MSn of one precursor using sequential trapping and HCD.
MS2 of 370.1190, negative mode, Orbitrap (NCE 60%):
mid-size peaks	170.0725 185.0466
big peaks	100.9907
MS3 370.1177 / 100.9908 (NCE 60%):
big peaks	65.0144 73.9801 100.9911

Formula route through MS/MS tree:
C17H17ClN7O-, minus C14H15N5O gives C3H2ClN2-
ADDUCT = [M-H]-
FORMULA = C17H18ClN7O
SMILES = O=C(Nc1cn[nH]c1-c1ccccn1)c1nn(C2CCNCC2)cc1Cl
